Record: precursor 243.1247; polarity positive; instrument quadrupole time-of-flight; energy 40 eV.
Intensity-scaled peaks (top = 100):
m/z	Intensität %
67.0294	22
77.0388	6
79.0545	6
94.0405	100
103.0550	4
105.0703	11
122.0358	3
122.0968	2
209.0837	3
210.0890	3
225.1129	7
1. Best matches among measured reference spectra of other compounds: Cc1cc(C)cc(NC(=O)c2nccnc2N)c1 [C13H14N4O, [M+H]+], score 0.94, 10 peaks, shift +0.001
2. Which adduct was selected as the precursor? [M+H]+
3. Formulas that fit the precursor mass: C5H16ClFN8 (+1.5 ppm), C13H14N4O (+2.7 ppm), C9H19FO6 (+3.5 ppm), C12H18O5 (+8.3 ppm), C8H20FN2O3P (-8.8 ppm); 13 CHNOPSFCl formulas within 10 ppm
4. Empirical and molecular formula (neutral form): C13H14N4O
5. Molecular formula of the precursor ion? C13H15N4O+
6. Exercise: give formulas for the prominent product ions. 225.1129 C13H13N4+; 105.0703 C8H9+; 94.0405 C4H4N3+
7. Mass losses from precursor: H2O (water) to 225.1129
8. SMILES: Cc1ccc(NC(=O)c2nccnc2N)cc1C
9. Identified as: 3-amino-N-(3,4-dimethylphenyl)pyrazine-2-carboxamide
